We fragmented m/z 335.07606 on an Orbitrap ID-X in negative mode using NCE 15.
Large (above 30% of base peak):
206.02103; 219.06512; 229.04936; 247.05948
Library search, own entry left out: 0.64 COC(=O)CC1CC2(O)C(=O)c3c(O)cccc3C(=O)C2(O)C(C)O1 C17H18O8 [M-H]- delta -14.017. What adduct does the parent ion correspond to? [M-H]-. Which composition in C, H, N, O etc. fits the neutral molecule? C16H16O8. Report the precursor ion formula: C16H15O8-. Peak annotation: 247.05948 C13H11O5-; 229.04936 C13H9O4-; 206.02103 C10H6O5-. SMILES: CC1OC(CC(=O)O)CC2(O)C(=O)c3cccc(O)c3C(=O)C12O. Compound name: Nanaomycin F.
